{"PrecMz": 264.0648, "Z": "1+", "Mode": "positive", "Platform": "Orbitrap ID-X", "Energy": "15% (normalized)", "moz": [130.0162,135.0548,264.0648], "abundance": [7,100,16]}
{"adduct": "[M+H]+", "candidate_formulas": "C11H10ClN5O (+0.5 ppm), C7H15ClFNO6 (+1.3 ppm), C9H14FN3OS2 (+4.9 ppm); 15 CHNOPSFCl formulas within 5 ppm", "formula": "C11H10ClN5O", "fragments": "135.0548 C7H7N2O+; 130.0162 C4H5ClN3+", "smiles": "Cc1ccc(NC(=O)Nc2cncc(Cl)n2)cn1"}
